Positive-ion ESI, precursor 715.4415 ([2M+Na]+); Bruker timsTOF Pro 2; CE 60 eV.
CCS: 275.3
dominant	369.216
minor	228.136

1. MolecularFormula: C20H30N2O3
2. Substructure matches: urea, benzene ring, piperidine
3. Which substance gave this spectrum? 4-(2,5-dimethylphenoxy)-N-[(oxan-3-yl)methyl]piperidine-1-carboxamide
4. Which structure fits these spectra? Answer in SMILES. Cc1ccc(C)c(OC2CCN(C(=O)NCC3CCCOC3)CC2)c1
